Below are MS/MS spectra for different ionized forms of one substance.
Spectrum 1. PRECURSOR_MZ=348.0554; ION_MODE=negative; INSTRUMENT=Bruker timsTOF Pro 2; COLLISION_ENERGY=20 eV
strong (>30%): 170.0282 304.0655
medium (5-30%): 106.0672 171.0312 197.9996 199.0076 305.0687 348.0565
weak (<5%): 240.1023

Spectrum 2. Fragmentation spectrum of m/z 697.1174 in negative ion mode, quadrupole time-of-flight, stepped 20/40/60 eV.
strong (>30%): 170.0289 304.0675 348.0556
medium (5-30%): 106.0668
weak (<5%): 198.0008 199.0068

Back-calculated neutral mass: 349.0627 from 348.0554 as [M-H]-; 349.0623 from 697.1174 as [2M-H]-.
FORMULA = C16H15NO6S
FRAGMENTS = from the [M-H]- precursor, 304.0655 C15H14NO4S-; 199.0076 C8H7O4S-; 170.0282 C7H8NO2S-; 106.0672 C7H8N-
SMILES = Cc1ccc(NS(=O)(=O)c2cc3c(c(C(=O)O)c2)OCCO3)cc1
